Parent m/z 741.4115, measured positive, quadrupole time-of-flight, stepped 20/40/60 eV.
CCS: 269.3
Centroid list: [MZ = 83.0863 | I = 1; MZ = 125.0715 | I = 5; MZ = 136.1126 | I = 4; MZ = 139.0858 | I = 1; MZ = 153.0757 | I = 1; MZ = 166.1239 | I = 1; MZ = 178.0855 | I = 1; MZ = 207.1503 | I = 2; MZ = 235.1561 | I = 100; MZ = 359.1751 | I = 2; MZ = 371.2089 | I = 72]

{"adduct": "[2M+H]+", "neutral_mass": "370.2005", "formula": "C20H26N4O3", "precursor_ion": "C40H53N8O6+", "fragments": "371.2089 C20H27N4O3+, 235.1561 C12H19N4O+, 136.1126 C9H14N+", "smiles": "C1CCCC1Cn1nnc(C(=O)N2CCOc3cc(OC)ccc3C2)c1C"}
